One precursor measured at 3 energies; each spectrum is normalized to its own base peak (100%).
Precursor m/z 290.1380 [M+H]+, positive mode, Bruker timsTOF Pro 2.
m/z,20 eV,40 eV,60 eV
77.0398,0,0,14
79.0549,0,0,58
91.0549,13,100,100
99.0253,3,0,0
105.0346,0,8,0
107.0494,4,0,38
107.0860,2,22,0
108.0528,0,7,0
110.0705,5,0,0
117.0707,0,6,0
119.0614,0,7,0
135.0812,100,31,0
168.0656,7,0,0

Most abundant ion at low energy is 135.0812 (C9H11O+); at high energy it is 91.0549 (C7H7+).
- Fragment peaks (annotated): 135.0812 C9H11O+; 107.0860 C8H11+; 107.0494 C7H7O+; 91.0549 C7H7+; 79.0549 C6H7+; 77.0398 C6H5+
- What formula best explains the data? C16H19NO4
- SMILES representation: CCOc1ccccc1CNC(=O)C1(C(=O)O)CC=CC1
- Name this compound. 1-{[(2-ethoxyphenyl)methyl]carbamoyl}cyclopent-3-ene-1-carboxylic acid
